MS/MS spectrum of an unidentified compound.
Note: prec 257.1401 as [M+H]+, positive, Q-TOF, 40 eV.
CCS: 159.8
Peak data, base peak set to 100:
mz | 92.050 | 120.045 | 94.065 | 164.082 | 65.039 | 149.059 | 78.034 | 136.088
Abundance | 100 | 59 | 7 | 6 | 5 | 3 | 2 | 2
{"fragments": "164.082 C8H10N3O+; 149.059 C7H7N3O+; 120.045 C7H6NO+; 94.065 C6H8N+; 92.050 C6H6N+", "formula": "C14H16N4O", "smiles": "Cc1ccc(C(=O)Nc2cccnc2N(C)C)cn1"}
